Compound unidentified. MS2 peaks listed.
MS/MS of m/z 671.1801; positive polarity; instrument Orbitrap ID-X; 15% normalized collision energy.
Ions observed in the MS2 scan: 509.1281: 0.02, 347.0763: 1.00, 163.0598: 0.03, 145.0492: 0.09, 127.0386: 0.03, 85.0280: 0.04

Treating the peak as [M+H]+ leaves a neutral of 671.1801 - 1.0073 = 670.1728 Da.
Within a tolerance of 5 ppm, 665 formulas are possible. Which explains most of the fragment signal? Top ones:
C28H37F3O11S2 -0.2 ppm, 100%
C26H34N6O11S2 +0.2 ppm, 100%
C22H31FN6O17 -0.2 ppm, 100%
C29H34O18 -2.5 ppm, 100%
Tied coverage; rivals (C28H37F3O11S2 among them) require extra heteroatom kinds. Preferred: C29H34O18, -2.5 ppm, RDBE 13.
With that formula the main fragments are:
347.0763 C17H15O8+, loss of C12H20O10
163.0598 C6H11O5+, loss of C23H24O13
145.0492 C6H9O4+, loss of C23H26O14
85.0280 C4H5O2+, loss of C25H30O16
Fragment-to-structure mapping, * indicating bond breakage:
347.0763 *Oc1c(-c2ccc(O)c(OC)c2)oc2cc(O)c(OC)c(O)c2c1=O
163.0598 *C1OC(CO)C(O)C(O)C1O
Everything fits Spinacetin 3-gentiobioside, C29H34O18, SMILES COc1cc(-c2oc3cc(O)c(OC)c(O)c3c(=O)c2OC2OC(COC3OC(CO)C(O)C(O)C3O)C(O)C(O)C2O)ccc1O.
Caveat: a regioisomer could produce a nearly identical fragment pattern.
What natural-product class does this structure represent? Shikimates and Phenylpropanoids > Flavonoids > Flavonols
Where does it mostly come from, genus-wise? Spinacia
